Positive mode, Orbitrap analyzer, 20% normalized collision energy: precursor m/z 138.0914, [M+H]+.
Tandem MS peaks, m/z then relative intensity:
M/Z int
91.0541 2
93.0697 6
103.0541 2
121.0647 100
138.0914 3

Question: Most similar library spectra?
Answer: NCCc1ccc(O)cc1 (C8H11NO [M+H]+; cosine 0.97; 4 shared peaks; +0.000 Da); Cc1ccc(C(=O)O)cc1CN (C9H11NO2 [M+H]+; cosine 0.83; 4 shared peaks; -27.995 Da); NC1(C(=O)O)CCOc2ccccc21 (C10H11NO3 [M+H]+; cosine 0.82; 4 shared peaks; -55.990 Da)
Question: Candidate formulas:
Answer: C8H11NO (+0.4 ppm)
Question: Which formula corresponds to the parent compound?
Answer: C8H11NO
Question: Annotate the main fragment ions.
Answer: 121.0647 C8H9O+; 93.0697 C7H9+
Question: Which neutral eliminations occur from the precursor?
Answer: H3N (ammonia) to 121.0647
Question: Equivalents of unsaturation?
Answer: 4
Question: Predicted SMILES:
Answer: NCCc1cccc(O)c1
Question: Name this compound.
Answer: m-Tyramine
